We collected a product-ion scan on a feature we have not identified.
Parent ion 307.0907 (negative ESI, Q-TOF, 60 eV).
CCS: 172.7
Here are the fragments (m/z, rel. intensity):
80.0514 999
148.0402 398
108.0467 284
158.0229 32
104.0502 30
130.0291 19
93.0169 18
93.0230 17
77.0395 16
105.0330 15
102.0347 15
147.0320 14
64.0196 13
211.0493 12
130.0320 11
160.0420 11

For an [M-H]- ion, the uncharged species has mass 307.0907 + 1.0073 = 308.0980 Da.
Accurate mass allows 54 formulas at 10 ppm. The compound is C15H14F2N2O3 (+2.4 ppm, 9 rings plus double bonds).
Fragment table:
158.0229 C9H4NO2-, loss of C6H9F2NO
148.0402 C8H6NO2-, loss of C7H7F2NO
Suggested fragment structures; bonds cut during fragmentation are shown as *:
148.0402 *Oc1cc(NC(*)=O)ccc1C
Match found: C15H14F2N2O3 / C(=O)(Nc1ccc(C)c(OC(F)F)c1)c1ccn(C)c(=O)c1
